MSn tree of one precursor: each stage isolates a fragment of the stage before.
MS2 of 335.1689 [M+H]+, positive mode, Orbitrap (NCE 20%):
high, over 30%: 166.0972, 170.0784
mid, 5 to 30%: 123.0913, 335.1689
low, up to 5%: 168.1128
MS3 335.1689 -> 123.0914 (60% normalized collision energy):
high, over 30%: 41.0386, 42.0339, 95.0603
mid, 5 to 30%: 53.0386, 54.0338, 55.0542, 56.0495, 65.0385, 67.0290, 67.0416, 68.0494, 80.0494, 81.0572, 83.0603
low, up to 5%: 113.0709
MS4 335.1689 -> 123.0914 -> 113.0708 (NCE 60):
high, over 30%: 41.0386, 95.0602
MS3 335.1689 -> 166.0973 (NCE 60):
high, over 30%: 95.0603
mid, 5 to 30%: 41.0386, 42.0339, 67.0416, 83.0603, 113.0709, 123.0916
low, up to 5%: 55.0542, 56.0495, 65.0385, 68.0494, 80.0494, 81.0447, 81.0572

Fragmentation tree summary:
C14H22F3N4O2+ -(C7H11F3N2O2)-> C7H11N2+
C14H22F3N4O2+ -(C6H10F3NO)-> C8H12N3O+
Formula: C14H21F3N4O2
Smiles: Cc1cc(CC(C)NC(=O)N2CCC(O)(C(F)(F)F)CC2)n[nH]1
